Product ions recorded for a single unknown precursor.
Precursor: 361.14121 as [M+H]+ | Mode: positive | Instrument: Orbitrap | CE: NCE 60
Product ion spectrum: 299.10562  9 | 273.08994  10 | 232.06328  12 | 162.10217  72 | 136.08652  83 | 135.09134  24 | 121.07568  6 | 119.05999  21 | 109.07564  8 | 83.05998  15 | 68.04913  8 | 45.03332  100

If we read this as [M+H]+, the neutral should be 361.14121 - 1.0073 = 360.1339 Da.
Taking C18H21ClN4O2 from the 48 candidates at 5 ppm (-3.8 ppm error, RDBE 10).
Annotated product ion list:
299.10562 C16H16ClN4+, loss of C2H6O2
273.08994 C14H14ClN4+, loss of C4H8O2
68.04913 C4H6N+, loss of C14H16ClN3O2
45.03332 C2H5O+, loss of C16H17ClN4O
What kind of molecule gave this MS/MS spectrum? Organoheterocyclic compounds > Azoles > Pyrazoles
Name: 2-(2-{[2-(4-chlorophenyl)-3,5-dimethylpyrazolo[1,5-a]pyrimidin-7-yl]amino}ethoxy)ethanol; Formula: C18H21ClN4O2; SMILES: Cc1cc(NCCOCCO)n2nc(-c3ccc(Cl)cc3)c(C)c2n1
